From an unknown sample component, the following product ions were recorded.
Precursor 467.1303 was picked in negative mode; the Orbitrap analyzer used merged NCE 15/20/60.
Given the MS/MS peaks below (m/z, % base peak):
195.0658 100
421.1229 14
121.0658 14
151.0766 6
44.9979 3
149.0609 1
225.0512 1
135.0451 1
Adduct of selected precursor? [M+HCOO]-. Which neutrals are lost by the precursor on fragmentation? CH2O2 (formic acid from the adduct) to 421.1229. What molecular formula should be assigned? C19H22N2O9. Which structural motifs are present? ester, alcohol, methoxy, benzene ring, pyrimidine. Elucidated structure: COc1cc(C)c(C(=O)OC2C(O)C(CO)OC2n2ccc(=O)[nH]c2=O)c(OC)c1. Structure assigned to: kipukasin E. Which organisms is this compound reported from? Aspergillus versicolor.
